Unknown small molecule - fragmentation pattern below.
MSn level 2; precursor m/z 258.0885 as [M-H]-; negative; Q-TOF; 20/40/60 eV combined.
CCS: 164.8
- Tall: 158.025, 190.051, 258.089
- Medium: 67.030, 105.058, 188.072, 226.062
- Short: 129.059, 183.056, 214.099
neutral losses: CH4O (methanol) to 226.062
formula: C13H13N3O3
groups: ester, amide, methoxy, benzene ring, pyrazole
smiles: COC(=O)Cc1cccc(NC(=O)c2cc[nH]n2)c1
name: methyl 2-[3-(1H-pyrazole-3-amido)phenyl]acetate
